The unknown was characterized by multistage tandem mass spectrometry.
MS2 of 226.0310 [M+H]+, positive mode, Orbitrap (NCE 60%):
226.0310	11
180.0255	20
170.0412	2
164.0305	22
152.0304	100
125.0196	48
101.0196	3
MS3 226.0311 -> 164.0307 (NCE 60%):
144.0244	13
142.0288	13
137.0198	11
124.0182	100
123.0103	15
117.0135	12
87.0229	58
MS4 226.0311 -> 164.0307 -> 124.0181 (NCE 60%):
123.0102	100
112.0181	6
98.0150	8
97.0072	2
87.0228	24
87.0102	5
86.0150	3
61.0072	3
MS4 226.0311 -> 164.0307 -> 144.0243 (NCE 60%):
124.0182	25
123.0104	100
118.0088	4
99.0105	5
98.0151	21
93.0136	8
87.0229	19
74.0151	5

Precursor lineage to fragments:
C10H6F2NO3+ -(CH2O3)-> C9H4F2N+ -(F2H2)-> C9H2N+
C10H6F2NO3+ -(CH2O3)-> C9H4F2N+ -(FH)-> C9H3FN+
FORMULA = C10H5F2NO3
SMILES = O=C(O)c1c[nH]c2cc(F)c(F)cc2c1=O
